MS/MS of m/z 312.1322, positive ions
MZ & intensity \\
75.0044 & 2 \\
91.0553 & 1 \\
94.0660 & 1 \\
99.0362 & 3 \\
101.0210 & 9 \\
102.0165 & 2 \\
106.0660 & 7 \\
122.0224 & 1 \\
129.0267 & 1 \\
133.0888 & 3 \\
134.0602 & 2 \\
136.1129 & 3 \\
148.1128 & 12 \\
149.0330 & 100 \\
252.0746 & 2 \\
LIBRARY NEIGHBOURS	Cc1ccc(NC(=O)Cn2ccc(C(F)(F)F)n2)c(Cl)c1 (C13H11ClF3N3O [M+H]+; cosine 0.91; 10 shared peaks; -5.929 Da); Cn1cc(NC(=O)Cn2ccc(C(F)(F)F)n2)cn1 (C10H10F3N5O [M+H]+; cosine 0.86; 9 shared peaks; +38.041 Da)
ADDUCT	[M+H]+
NEUTRAL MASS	311.1245
FORMULA	C15H16F3N3O
SMILES	CC(C)c1cccc(NC(=O)Cn2ccc(C(F)(F)F)n2)c1
INSTRUMENT	Bruker timsTOF Pro 2
COLLISION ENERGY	40 eV
CCS	174.0
